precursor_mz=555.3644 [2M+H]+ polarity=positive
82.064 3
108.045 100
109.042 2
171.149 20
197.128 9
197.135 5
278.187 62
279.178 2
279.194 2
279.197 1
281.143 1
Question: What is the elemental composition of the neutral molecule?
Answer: C15H23N3O2
Question: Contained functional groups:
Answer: amide, lactam
Question: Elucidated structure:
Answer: O=C(NC1CCC(=O)NC1C(C)(C)C)c1[nH]ccc1C
Question: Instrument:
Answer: Bruker timsTOF Pro 2
Question: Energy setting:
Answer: 40 eV
Question: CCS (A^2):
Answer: 231.2
